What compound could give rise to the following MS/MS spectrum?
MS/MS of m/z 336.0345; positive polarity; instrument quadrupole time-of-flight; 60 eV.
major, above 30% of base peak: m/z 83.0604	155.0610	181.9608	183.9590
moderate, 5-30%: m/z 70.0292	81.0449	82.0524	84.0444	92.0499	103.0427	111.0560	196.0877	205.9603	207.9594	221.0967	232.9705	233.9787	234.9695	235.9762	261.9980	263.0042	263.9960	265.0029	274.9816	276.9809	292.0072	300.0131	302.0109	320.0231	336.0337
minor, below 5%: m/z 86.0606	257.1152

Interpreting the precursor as [M+H]+ gives M = 336.0345 - 1.0073, i.e. 335.0272 Da.
Elemental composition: C14H14BrN3O2, +0.8 ppm, RDBE 9.
Proposed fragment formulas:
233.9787 C10H7BrN2+, loss of C4H8NO2
232.9705 C10H6BrN2+, loss of C4H9NO2
196.0877 C12H10N3+, loss of C2H5BrO2
155.0610 C10H7N2+, loss of C4H8BrNO2
70.0292 C3H4NO+, loss of C11H11BrN2O
Annotated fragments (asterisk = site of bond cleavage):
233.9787 *c1ccnc(-c2ccc(Br)cc2)n1
232.9705 *c1ccnc(-c2ccc(Br)cc2)n1
155.0610 *c1ccc(-c2nccc(*)n2)cc1
The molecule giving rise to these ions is OC1CN(c2ccnc(-c3ccc(Br)cc3)n2)CC1O (C14H14BrN3O2).
